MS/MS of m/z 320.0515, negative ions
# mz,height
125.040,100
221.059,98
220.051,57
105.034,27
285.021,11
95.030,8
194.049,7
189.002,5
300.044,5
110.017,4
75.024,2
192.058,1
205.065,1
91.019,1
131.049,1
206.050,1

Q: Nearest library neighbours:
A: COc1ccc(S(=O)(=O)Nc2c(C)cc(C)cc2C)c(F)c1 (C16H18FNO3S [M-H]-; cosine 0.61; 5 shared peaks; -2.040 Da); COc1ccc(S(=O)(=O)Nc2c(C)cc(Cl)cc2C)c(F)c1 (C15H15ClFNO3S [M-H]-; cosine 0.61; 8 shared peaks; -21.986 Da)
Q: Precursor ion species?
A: [M-H]-
Q: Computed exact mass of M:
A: 321.0583
Q: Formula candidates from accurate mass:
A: C14H9F6NO (-0.2 ppm), C14H12FN3O3S (+1.4 ppm), C7H15ClF2N5O3P (+5.8 ppm); 74 CHNOPSFCl formulas within 10 ppm
Q: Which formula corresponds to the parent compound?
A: C14H12FN3O3S
Q: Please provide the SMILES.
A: COc1ccc(S(=O)(=O)Nc2cccc3[nH]cnc23)c(F)c1
Q: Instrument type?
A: Bruker timsTOF Pro 2
Q: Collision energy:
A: 40 eV
Q: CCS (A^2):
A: 168.9
